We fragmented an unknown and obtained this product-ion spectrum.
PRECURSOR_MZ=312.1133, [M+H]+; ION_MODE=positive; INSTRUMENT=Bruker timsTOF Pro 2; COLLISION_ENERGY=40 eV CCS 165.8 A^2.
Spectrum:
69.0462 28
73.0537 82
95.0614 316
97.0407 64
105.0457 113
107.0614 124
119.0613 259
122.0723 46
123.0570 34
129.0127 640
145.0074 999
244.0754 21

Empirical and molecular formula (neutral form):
C12H17N5O3S
Tentative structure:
COC1CC(c2ncc[nH]2)N(S(=O)(=O)c2cnn(C)c2)C1
Putative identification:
4-{[(4R)-2-(1H-imidazol-2-yl)-4-methoxypyrrolidin-1-yl]sulfonyl}-1-methyl-1H-pyrazole
